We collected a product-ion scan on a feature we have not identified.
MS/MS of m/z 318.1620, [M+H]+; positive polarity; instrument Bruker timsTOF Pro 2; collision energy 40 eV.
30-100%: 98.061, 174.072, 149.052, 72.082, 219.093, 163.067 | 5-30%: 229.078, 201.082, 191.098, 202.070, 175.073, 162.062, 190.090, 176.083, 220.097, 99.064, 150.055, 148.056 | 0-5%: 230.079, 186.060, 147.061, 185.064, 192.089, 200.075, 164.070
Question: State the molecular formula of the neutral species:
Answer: C17H20FN3O2
Question: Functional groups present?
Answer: amide, alcohol, aniline nitrogen, nitrile, benzene ring, piperidine, pyrrolidine
Question: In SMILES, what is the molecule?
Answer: N#Cc1cc(F)ccc1N1CCCC(O)(C(=O)N2CCCC2)C1
Question: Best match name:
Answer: 5-fluoro-2-[3-hydroxy-3-(pyrrolidine-1-carbonyl)piperidin-1-yl]benzonitrile
